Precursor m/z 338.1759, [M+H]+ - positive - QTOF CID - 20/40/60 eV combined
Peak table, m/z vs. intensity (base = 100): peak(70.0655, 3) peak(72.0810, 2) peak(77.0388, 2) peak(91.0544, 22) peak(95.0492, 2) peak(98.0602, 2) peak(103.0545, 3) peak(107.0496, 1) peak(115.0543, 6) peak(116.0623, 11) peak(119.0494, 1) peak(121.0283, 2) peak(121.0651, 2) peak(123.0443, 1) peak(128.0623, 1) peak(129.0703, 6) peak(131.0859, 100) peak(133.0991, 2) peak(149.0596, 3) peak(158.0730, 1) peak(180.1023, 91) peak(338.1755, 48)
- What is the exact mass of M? 337.1678
- Dominant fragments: 180.1023 C10H14NO2+, 131.0859 C10H11+, 129.0703 C10H9+, 116.0623 C9H8+, 91.0544 C7H7+
- Determine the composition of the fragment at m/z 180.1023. C10H14NO2+
- Seeing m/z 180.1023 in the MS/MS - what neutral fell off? C11H10O
- Which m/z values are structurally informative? 91.0544 = benzyl/tropylium, 77.0388 = phenyl
- Empirical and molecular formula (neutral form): C21H23NO3
- Inferred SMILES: CN(CC1COc2ccccc2O1)C(=O)Cc1ccc2c(c1)CCC2
